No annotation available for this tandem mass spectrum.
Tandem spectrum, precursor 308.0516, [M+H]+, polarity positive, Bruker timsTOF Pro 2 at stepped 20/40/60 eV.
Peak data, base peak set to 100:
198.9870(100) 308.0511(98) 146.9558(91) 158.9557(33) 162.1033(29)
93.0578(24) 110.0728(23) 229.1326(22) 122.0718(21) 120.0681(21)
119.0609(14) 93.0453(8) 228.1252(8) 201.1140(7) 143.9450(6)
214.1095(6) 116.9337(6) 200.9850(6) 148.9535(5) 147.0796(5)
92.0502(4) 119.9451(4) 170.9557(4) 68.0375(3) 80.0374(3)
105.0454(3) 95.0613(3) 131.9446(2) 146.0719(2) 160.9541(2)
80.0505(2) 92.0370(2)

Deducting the [M+H]+ adduct from the precursor gives 308.0516 - 1.0073 = 307.0443 Da.
Allowing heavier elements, C12H14BrN5 fits at +3.5 ppm (RDBE 8).
Main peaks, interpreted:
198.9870 C7H8BrN2+, loss of C5H7N3
162.1033 C9H12N3+, loss of C3H3BrN2
158.9557 C4H4BrN2+, loss of C8H11N3
146.9558 C3H4BrN2+, loss of C9H11N3
110.0728 C5H8N3+, loss of C7H7BrN2
The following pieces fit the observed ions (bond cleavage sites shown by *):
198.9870 *CC1(n2cc(Br)cn2)CC1
162.1033 *C1(CNc2ncc(C)cn2)CC1
146.9558 *n1cc(Br)cn1
110.0728 *Nc1ncc(C)cn1
The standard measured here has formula C12H14BrN5 and structure Cc1cnc(NCC2(n3cc(Br)cn3)CC2)nc1.
